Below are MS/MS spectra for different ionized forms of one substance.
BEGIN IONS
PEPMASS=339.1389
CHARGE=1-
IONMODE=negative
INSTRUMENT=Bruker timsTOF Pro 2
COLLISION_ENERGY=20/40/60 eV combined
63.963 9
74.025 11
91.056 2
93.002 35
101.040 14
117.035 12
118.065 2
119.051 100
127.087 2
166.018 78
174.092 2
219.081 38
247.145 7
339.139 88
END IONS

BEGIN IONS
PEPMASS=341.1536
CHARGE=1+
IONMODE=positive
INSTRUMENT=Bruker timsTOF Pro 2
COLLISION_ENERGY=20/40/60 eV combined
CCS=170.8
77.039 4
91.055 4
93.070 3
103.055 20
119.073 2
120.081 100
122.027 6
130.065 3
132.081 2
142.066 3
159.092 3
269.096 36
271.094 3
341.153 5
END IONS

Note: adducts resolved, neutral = 340.1462 from 339.1389 as [M-H]-, 340.1463 from 341.1536 as [M+H]+.
Question: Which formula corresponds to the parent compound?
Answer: C16H24N2O4S
Question: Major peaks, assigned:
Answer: from the [M+H]+ precursor, 269.096 C12H17N2O3S+, 122.027 C3H8NO2S+, 120.081 C8H10N+, 103.055 C8H7+, 77.039 C6H5+
Question: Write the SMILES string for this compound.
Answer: CCS(=O)(=O)NCC(=O)N1CC(c2ccccc2)OCC1(C)C
